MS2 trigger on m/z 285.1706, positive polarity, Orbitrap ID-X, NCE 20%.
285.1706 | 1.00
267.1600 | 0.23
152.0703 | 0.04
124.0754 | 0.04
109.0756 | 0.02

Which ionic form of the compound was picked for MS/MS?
[M+H]+
Molecular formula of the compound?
C16H20N4O
Major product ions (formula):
267.1600 C16H19N4+
Which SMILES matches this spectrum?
CCc1ccnc(C(=O)Nc2cc(C3CCCC3)[nH]n2)c1
